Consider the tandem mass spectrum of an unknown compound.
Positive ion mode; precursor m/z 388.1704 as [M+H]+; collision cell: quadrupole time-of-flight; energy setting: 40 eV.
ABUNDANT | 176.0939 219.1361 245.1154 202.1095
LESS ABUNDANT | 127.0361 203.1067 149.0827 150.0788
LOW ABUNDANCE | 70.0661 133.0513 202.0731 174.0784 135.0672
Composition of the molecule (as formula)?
C18H19F2N7O
Annotation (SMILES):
Cn1ncc2c(N3CCN(C(=O)NCc4ccc(F)cc4F)CC3)ncnc21
